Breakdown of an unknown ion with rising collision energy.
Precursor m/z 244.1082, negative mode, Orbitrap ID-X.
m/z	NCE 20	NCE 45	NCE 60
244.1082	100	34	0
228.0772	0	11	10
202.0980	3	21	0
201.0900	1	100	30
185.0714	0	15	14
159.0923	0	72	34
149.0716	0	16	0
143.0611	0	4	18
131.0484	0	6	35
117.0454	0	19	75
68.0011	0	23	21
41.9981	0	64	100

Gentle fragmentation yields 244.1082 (C13H14N3O2-) as the main ion, while stronger fragmentation makes 41.9981 (CNO-) the main ion.
{"adduct": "[M-H]-", "formula": "C13H15N3O2", "class": "Anilides", "smiles": "CC(=O)Nc1ccc(C2=NNC(=O)CC2C)cc1"}
